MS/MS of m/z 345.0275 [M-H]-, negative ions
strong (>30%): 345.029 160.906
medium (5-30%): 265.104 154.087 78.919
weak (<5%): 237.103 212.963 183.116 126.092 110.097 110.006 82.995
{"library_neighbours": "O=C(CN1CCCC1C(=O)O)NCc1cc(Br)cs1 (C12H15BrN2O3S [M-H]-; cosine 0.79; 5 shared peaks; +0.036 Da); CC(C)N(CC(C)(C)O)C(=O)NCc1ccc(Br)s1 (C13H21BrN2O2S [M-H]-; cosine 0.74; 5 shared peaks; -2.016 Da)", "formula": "C13H19BrN2O2S", "fragments": "265.104 C13H17N2O2S-; 160.906 C4H2BrS-; 78.919 Br-", "neutral_losses": "BrH (hydrogen bromide) to 265.104", "smiles": "O=C(NCc1sccc1Br)N1CCCCC1CCO", "instrument": "Bruker timsTOF Pro 2", "collision_energy": "20 eV", "ccs": "172.5"}
